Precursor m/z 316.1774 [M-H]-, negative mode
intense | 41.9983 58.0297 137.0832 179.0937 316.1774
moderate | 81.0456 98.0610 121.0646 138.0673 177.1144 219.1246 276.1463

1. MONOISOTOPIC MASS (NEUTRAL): 317.1852
2. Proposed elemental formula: C16H23N5O2
3. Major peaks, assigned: 179.0937 C8H11N4O-, 137.0832 C6H9N4-, 58.0297 C2H4NO-
4. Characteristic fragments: 41.9983 = cyanate
5. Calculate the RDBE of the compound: 8
6. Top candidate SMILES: O=C(CC1CCCC(=O)N1)NCc1nnc(C2CC2)n1C1CC1
7. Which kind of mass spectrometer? Orbitrap ID-X, MSn scans merged into one pseudo-MS2
8. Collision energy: stepped or merged NCE 20/30/40/45/60
